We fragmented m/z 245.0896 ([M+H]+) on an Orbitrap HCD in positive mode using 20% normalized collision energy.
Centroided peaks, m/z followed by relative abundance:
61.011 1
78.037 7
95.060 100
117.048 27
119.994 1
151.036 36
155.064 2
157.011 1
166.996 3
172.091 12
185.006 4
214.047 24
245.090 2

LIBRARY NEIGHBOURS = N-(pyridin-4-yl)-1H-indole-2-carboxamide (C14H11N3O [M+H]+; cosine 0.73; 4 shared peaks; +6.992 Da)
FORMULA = C9H16N4S2
PRECURSOR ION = C9H17N4S2+
FRAGMENTS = 214.047 C8H12N3S2+, 172.091 C7H14N3S+, 151.036 C4H11N2S2+, 117.048 C4H9N2S+, 95.060 C5H7N2+, 78.037 C2H8NS+
CLASS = Azoles / Imidazoles
GROUPS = thiol, thioether, imidazole
SMILES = CN=C(S)NCCSCc1nc[nH]c1C
NAME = Metiamide
